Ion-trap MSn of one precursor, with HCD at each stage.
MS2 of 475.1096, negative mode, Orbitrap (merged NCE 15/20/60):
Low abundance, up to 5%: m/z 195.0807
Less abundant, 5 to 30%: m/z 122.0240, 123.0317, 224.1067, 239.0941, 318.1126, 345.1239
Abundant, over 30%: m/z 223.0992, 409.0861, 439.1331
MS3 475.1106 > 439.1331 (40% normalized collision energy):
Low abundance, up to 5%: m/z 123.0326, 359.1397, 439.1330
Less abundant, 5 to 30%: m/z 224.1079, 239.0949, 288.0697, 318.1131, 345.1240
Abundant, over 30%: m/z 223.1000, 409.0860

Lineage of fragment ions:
C23H24ClN2O5S- -(ClH)-> C23H23N2O5S-
{"adduct": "[M+Cl]-", "formula": "C23H24N2O5S", "smiles": "O(C)c1ccc(OC)cc1NS(=O)(=O)c1ccc(NC(=O)CCc2ccccc2)cc1"}
